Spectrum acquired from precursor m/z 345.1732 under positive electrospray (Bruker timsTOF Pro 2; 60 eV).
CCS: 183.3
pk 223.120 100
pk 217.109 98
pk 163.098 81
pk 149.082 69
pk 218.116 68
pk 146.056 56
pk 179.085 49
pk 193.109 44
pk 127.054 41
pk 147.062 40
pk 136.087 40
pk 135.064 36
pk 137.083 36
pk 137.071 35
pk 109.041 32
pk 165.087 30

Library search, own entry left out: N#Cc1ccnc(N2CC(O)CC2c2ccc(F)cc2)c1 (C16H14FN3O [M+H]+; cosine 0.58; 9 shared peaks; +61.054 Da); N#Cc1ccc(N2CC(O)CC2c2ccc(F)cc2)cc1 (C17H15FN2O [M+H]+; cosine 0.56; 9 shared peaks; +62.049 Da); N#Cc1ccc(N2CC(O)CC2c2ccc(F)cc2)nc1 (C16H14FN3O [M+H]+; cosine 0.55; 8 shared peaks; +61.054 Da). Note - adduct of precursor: [M+H]+. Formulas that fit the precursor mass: C13H24F4N4S (+0.4 ppm), C10H20N10O4 (-2.8 ppm), C18H21FN4O2 (+3.1 ppm), C15H27F3O3S (+7.6 ppm), C11H26F2N6S2 (+8.9 ppm); 52 CHNOPSFCl formulas within 10 ppm. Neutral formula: C18H21FN4O2. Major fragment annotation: 223.120 C10H15N4O2+; 163.098 C8H11N4+; 149.082 C7H9N4+. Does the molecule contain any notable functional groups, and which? alcohol, benzene ring, morpholine, pyrrolidine, pyrimidine, aryl fluoride. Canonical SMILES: OC1CC(c2cccc(F)c2)N(c2cc(N3CCOCC3)ncn2)C1.
